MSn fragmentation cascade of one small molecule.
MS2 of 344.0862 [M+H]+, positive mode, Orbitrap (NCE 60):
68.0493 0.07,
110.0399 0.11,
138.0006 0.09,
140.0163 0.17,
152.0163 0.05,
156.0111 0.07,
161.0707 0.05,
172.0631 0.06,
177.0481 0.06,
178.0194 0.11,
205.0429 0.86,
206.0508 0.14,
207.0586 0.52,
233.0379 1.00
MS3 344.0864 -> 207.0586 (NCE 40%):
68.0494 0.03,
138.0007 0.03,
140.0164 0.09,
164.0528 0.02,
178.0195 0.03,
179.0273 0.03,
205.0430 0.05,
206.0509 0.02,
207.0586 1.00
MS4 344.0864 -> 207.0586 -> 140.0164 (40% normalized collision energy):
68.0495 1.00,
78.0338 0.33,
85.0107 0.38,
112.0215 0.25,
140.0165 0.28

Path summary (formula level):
C17H15FN3O2S+ -(C7H4FNO)-> C10H11N2OS+
Molecular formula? C17H14FN3O2S. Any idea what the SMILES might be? Cc1c(C(=O)Nc2ccc(F)cc2)sc2nc3n(c(=O)c12)CCC3.
